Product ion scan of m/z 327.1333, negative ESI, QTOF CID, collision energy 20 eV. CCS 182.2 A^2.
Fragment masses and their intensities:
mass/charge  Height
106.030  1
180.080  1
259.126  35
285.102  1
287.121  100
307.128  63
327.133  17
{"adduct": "[M-H]-", "formula": "C16H19F3N2O2", "fragments": "307.128 C16H17F2N2O2-; 287.121 C16H16FN2O2-", "neutral_losses": "FH (hydrogen fluoride) to 307.128", "smiles": "O=C(NCC1CC(F)(F)C1)c1ccc(N2CCOCC2)c(F)c1"}
